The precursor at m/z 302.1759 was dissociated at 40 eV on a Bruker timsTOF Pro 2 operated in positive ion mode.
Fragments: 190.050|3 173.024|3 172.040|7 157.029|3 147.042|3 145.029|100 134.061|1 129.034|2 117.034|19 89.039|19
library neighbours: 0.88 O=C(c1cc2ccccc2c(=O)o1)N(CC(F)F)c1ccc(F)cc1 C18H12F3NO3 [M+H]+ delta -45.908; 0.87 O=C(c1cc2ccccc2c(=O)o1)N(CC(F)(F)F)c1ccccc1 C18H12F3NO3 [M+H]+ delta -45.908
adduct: [M+H]+
neutral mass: 301.1678
formula: C18H23NO3
groups: amide; benzene ring
name: N,N-bis(butan-2-yl)-1-oxo-1H-isochromene-3-carboxamide
smiles: CCC(C)N(C(=O)c1cc2ccccc2c(=O)o1)C(C)CC
